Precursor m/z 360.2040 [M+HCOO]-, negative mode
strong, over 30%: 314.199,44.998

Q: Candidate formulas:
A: C17H25N5O (-0.4 ppm), C12H25F4N5 (+3.8 ppm), C16H29NO5 (+3.9 ppm); 6 CHNOPSFCl formulas within 5 ppm
Q: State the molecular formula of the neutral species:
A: C17H25N5O
Q: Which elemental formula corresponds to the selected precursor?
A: C18H26N5O3-
Q: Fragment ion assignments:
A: 314.199 C17H24N5O-
Q: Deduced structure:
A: OC1CC(Cn2cccn2)CC1NCc1cc(C2CCC2)[nH]n1
Q: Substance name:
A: rac-(1R,2R)-2-{[(5-cyclobutyl-1H-pyrazol-3-yl)methyl]amino}-4-[(1H-pyrazol-1-yl)methyl]cyclopentan-1-ol
Q: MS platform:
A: Orbitrap ID-X
Q: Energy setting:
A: 20% (normalized)
